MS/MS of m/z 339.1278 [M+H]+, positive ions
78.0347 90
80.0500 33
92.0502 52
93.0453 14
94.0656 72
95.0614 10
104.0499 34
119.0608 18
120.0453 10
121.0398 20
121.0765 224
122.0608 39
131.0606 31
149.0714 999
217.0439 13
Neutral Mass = 338.1201
Formula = C18H18N4OS
Fragments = 149.0714 C8H9N2O+, 131.0606 C8H7N2+, 121.0765 C7H9N2+, 104.0499 C7H6N+, 92.0502 C6H6N+, 80.0500 C5H6N+, 78.0347 C5H4N+
Rdbe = 12
Smiles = CN(C)c1ncccc1C(=O)Nc1ccc2nc(C3CC3)sc2c1
Name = N-(2-cyclopropyl-1,3-benzothiazol-6-yl)-2-(dimethylamino)pyridine-3-carboxamide
Instrument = Bruker timsTOF Pro 2
Collision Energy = 40 eV
Ccs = 190.8
